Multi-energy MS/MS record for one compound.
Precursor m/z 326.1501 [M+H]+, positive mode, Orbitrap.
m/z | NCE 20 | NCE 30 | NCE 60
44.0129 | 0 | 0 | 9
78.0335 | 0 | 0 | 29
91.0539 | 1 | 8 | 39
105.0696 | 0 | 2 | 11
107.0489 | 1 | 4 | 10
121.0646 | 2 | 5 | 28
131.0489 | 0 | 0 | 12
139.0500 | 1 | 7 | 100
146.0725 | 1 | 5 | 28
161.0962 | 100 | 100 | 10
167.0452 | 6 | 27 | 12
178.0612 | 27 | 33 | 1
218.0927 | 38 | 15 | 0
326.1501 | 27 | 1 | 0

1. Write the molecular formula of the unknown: C18H19N3O3
2. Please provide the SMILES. COc1ccc(C2CCN(C(=O)c3ccc(C(N)=O)cn3)C2)cc1
